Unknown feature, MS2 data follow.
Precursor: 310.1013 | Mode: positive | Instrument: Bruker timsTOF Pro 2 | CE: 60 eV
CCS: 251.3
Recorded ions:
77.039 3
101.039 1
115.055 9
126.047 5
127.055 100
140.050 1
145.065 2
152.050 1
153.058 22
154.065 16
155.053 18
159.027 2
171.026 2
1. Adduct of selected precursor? [M+H]+
2. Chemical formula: C17H15N3OS
3. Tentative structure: c1(-c2nnc(SC(C)CCC#N)o2)ccc2ccccc2c1
